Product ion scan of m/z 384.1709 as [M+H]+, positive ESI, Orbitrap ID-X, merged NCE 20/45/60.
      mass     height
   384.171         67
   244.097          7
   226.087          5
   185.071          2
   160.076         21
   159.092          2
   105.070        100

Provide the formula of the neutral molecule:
C24H21N3O2
Substructure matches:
amide, benzene ring, pyridine
Best-matching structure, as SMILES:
Cc1cc(NC(=O)c2cccn(Cc3ccccc3C)c2=O)c2ccccc2n1
